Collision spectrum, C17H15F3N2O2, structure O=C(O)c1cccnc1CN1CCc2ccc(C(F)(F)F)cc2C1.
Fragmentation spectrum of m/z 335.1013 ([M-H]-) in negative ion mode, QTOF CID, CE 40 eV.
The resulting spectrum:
92.050 100 C6H6N-
119.061 6 C7H7N2-
145.028 7 C7H4F3-
151.036 6 C9H5F2-
159.042 13 C8H6F3-
171.043 8 C9H6F3-
179.055 5 C10H7F2N-
183.043 6 C10H6F3-
198.052 7 C10H7F3N-
231.092 4 C16H11N2-
251.099 3 C16H12FN2-
271.107 3
